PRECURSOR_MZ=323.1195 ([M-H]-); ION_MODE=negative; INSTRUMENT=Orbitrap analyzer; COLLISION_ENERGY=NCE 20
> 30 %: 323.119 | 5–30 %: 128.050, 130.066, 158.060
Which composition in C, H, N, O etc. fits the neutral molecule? C19H17FN2O2
Top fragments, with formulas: 158.060 C10H8NO-, 130.066 C9H8N-, 128.050 C9H6N-
What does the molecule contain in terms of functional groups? amide, methoxy, benzene ring, pyridine, aryl fluoride
Inferred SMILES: COc1ccc2nccc(C(=O)NCCc3ccc(F)cc3)c2c1
